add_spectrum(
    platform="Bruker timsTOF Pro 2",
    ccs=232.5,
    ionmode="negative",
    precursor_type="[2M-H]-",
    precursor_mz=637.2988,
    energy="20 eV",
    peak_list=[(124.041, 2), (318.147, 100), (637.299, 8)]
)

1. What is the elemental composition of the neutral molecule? C16H21N3O4
2. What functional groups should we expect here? amide, lactam, pyridine, piperidine
3. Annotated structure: Oc1cc(C)n(CCC(=O)N2CCCC3C(=O)NCC32)c(=O)c1
